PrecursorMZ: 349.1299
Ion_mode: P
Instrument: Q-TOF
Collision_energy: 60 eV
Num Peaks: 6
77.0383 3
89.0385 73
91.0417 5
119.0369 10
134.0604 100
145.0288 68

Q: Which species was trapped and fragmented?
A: [M+H]+
Q: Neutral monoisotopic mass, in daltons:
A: 348.1222
Q: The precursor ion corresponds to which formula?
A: C19H17N4O3+
Q: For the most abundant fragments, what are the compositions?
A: 145.0288 C9H5O2+; 134.0604 C8H8NO+; 89.0385 C7H5+
Q: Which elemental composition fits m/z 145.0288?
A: C9H5O2+
Q: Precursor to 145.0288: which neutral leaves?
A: C10H12N4O
Q: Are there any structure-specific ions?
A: 77.0383 = phenyl
Q: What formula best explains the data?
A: C19H16N4O3
Q: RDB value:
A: 14
Q: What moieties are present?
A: amide, methoxy, benzene ring, furan
Q: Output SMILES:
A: c1(CNC(=O)c2cc3ccccc3o2)n[nH]c(-c2ccc(OC)cc2)n1
